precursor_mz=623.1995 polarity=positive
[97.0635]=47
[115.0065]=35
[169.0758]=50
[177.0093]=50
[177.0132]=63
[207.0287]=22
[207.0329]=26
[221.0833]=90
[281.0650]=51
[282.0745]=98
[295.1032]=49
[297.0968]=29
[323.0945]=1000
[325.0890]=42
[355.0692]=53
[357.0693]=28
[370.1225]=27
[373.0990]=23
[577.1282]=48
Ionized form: [2M+Na]+
Which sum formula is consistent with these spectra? C15H16N4OS
Major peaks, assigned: 323.0945 C15H16N4NaOS+; 177.0093 C6H6N2NaOS+
What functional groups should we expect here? nitrile; urea; benzene ring; thiazole
Structure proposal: Cc1csc(CNC(=O)NC(C)c2ccc(C#N)cc2)n1
MS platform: Bruker timsTOF Pro 2
CE: stepped 20/40/60 eV
CCS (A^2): 235.5
